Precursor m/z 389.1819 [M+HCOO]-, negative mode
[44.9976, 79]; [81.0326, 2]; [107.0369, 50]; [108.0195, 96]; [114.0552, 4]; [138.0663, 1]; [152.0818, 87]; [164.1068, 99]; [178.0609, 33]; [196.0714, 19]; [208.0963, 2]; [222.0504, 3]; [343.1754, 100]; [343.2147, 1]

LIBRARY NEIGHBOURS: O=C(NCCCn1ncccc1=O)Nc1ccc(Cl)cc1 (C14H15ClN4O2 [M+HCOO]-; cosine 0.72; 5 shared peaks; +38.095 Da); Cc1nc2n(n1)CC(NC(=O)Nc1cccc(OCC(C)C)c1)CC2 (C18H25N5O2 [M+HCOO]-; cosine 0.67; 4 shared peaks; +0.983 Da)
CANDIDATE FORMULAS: C13H25ClN8O (-0.8 ppm), C18H32O2S2 (-2.0 ppm), C18H24N4O3 (-3.3 ppm), C9H26FN8O3P (-3.6 ppm), C16H23F3N4O (+3.8 ppm); 23 CHNOPSFCl formulas within 5 ppm
FORMULA: C18H24N4O3
GROUPS: urea, benzene ring, pyrazole
SMILES: CCCCOc1ccc(NC(=O)Nc2cnn(C3CCOC3)c2)cc1
INSTRUMENT: Orbitrap ID-X
COLLISION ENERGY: NCE 20
